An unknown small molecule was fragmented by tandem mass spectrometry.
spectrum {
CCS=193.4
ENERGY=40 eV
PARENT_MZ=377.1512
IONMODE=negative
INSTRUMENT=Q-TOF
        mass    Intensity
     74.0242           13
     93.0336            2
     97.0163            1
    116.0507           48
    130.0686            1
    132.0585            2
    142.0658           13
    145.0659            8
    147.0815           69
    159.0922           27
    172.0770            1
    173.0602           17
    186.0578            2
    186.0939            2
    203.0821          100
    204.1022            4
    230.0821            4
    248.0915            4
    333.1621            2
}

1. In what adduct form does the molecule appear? [M-H]-
2. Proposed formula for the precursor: C22H21N2O4-
3. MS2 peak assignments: 203.0821 C11H11N2O2-; 173.0602 C11H9O2-; 159.0922 C10H11N2-; 147.0815 C10H11O-; 145.0659 C10H9O-; 142.0658 C10H8N-; 116.0507 C8H6N-; 74.0242 C2H4NO2-
4. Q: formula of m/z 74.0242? C2H4NO2-
5. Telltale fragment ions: 74.0242 = glycinate
6. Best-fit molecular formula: C22H22N2O4
7. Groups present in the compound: carboxylic acid, amide, benzene ring, indole
8. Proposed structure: O=C(CC1CCOc2ccccc21)NC(Cc1c[nH]c2ccccc12)C(=O)O
9. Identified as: 2-[2-(3,4-dihydro-2H-1-benzopyran-4-yl)acetamido]-3-(1H-indol-3-yl)propanoic acid
